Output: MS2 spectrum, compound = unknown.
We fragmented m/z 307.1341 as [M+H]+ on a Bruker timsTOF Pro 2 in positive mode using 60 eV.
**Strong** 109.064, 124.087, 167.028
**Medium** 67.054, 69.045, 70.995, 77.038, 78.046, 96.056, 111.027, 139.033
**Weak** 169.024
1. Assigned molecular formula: C13H18N6OS
2. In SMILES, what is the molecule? CCc1n[nH]c(C(C)Sc2nnc(C)c(C)c2C(N)=O)n1
